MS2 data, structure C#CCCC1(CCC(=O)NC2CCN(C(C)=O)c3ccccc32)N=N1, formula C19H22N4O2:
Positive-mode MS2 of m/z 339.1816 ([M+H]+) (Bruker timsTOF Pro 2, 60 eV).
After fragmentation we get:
mass/charge,Rel. Int.
77.0388,3
105.0703,11
115.0548,27
117.0578,43
130.0657,23
132.0815,100
156.0815,3
